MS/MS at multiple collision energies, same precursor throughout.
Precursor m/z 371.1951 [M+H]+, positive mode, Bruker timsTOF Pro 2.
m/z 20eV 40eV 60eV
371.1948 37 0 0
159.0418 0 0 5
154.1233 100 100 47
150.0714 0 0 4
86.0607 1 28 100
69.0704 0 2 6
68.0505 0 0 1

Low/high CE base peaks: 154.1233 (C9H16NO+) / 86.0607 (C4H8NO+).
Assign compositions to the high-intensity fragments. 154.1233 C9H16NO+; 86.0607 C4H8NO+. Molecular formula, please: C19H25F3N2O2. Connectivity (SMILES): O1CCN(CC2CCC2)C(C(=O)N(C)Cc2ccccc2C(F)(F)F)C1. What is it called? 4-(cyclobutylmethyl)-N-methyl-N-{[2-(trifluoromethyl)phenyl]methyl}morpholine-3-carboxamide.
